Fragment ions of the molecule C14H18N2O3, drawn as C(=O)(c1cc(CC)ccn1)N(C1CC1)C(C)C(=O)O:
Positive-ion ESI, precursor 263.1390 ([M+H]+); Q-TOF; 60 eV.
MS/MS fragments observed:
<peaks>
65.039(0.02)
66.046(0.06)
77.039(1.00)
78.034(0.03)
79.054(0.58)
84.081(0.02)
106.066(0.69)
</peaks>
Ion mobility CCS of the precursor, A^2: 158.6
